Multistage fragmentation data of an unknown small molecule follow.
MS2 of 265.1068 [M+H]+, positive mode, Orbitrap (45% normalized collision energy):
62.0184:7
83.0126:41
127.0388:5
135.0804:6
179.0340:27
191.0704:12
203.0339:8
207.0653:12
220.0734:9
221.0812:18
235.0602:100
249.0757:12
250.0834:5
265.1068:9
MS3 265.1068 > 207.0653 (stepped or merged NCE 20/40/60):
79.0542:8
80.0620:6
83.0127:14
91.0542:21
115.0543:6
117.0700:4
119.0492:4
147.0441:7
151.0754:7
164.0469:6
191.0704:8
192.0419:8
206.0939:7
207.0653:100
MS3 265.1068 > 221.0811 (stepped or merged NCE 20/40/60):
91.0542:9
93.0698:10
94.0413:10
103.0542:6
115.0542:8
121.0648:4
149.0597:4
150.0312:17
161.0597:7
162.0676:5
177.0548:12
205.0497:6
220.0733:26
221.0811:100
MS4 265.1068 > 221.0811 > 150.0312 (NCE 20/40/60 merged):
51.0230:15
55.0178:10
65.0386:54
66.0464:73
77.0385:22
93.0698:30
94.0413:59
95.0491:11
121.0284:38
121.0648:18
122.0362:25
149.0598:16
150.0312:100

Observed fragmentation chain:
C14H17O5+ -(C3H6O)-> C11H11O4+
C14H17O5+ -(C2H4O)-> C12H13O4+
Which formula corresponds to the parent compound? C14H16O5
Name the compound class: Phenylpropanoids and polyketides / Coumarins and derivatives
Top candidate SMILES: COc1cc(C)c2c(OC)c(C)c(=O)oc2c1OC
Name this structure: 4,7,8-trimethoxy-3,5-dimethylchromen-2-one
